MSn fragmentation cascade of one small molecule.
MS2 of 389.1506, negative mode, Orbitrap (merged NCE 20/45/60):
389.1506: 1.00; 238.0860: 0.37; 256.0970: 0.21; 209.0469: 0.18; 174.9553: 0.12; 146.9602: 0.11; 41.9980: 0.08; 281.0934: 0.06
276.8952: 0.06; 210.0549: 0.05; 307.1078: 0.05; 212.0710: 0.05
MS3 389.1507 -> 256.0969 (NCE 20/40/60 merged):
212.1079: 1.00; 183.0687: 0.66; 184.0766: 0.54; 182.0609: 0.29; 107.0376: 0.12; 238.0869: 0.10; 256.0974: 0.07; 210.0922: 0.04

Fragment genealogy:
C23H21N2O4- -(C8H7NO)-> C15H14NO3-
1. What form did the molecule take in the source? [M-H]-
2. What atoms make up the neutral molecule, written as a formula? C23H22N2O4
3. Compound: 10-ETHYL-N-[1-(2-FURYL)-2-PROPANYL]-11-OXO-10,11-DIHYDRODIBENZO[B,F][1,4]OXAZEPINE-8-CARBOXAMIDE
4. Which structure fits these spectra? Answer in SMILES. C(C)N1C(=O)c2ccccc2Oc2ccc(C(=O)NC(C)Cc3ccco3)cc21
